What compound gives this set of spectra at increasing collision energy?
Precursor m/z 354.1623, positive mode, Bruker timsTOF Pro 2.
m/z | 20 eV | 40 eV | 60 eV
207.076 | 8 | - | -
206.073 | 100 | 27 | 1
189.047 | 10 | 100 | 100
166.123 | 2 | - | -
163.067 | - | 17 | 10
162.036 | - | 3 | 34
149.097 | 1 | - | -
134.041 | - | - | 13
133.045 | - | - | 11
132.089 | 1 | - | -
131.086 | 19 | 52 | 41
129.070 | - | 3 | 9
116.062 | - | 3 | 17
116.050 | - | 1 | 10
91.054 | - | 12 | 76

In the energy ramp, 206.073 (C10H9FN3O+) starts as the base peak and 189.047 (C10H6FN2O+) ends as it.
Adduct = [M+H]+
Formula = C20H20FN3O2
Smiles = O=C(NC(CCCO)c1ccccc1)c1c[nH]nc1-c1ccccc1F
